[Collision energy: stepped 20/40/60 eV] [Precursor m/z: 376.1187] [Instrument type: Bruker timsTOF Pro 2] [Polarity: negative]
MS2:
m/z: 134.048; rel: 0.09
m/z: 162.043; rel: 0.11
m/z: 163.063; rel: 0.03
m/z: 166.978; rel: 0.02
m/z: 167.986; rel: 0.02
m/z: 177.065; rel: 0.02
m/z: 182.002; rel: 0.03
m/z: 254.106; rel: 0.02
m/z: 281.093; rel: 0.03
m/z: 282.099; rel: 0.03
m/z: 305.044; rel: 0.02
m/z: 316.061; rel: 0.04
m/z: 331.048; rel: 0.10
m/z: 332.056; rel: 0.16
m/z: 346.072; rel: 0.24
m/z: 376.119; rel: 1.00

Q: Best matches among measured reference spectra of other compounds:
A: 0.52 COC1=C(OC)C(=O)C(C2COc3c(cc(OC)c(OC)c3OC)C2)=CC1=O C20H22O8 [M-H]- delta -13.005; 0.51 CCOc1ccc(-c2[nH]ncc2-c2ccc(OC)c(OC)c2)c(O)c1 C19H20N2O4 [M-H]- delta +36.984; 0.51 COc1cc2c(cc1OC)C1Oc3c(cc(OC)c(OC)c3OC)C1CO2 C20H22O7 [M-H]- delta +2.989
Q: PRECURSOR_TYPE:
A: [M-H]-
Q: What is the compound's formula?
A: C17H20ClN5O3
Q: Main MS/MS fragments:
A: 346.072 C15H13ClN5O3-, 332.056 C14H11ClN5O3-, 331.048 C14H10ClN5O3-, 316.061 C14H11ClN5O2-, 182.002 C8H5ClNO2-, 163.063 C7H7N4O-, 162.043 C6H4N5O-, 134.048 C5H4N5-
Q: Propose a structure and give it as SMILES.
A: CCOc1c(Cl)cc(CNc2cc(COC)nc3ncnn23)cc1OC
Q: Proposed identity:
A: N-[(3-chloro-4-ethoxy-5-methoxyphenyl)methyl]-5-(methoxymethyl)-[1,2,4]triazolo[1,5-a]pyrimidin-7-amine
